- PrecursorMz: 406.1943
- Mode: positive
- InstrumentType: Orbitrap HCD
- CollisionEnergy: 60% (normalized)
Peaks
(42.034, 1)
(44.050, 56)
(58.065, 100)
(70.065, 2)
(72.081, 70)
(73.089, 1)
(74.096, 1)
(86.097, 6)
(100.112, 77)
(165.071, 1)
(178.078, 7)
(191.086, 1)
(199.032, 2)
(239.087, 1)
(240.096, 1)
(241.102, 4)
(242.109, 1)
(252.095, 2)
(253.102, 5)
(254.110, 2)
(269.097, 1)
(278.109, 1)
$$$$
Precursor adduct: [M+H]+
Elemental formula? C26H28ClNO
Present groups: tertiary amine, benzene ring
Compound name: Enclomiphene
Compound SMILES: CCN(CC)CCOc1ccc(C(=C(Cl)c2ccccc2)c2ccccc2)cc1
